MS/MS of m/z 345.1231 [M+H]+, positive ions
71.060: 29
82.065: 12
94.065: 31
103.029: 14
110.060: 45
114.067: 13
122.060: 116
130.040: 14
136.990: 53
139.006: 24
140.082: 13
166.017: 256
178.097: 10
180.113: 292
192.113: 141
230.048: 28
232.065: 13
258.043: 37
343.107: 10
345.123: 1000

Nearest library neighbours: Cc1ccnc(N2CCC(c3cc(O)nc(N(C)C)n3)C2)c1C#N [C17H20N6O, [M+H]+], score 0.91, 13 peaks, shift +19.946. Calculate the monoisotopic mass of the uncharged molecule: 344.1152. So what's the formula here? C16H17ClN6O. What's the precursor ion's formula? C16H18ClN6O+. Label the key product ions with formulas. 258.043 C13H9ClN3O+; 192.113 C10H14N3O+; 180.113 C9H14N3O+; 166.017 C7H5ClN3+; 136.990 C6H2ClN2+. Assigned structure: Oc1cc(C2CCN(c3nccc(C#N)c3Cl)C2)nc(N(C)C)n1. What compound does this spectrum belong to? 3-chloro-2-{3-[2-(dimethylamino)-6-hydroxypyrimidin-4-yl]pyrrolidin-1-yl}pyridine-4-carbonitrile. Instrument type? Bruker timsTOF Pro 2. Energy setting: 20/40/60 eV combined. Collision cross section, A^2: 179.0.
